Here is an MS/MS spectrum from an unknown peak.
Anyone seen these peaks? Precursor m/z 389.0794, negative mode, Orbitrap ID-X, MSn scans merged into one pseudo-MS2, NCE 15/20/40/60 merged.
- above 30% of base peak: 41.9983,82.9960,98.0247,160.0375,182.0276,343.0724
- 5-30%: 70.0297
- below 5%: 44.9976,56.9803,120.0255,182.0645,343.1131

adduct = [M+HCOO]-
formula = C15H15F3N2O2S
smiles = CC(O)(CNC(=O)Nc1cccc(C(F)(F)F)c1)c1cccs1
